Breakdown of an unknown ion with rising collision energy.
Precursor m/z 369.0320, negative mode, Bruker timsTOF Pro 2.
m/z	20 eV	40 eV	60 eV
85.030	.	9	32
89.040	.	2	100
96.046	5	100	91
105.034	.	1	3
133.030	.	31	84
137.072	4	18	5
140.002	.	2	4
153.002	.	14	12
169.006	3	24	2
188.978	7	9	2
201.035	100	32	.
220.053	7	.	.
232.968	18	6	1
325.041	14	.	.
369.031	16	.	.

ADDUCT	[M-H]-
FORMULA	C15H15ClN2O5S
SMILES	Cc1noc(C2CC2)c1NS(=O)(=O)c1cc(Cl)cc(C(=O)O)c1C
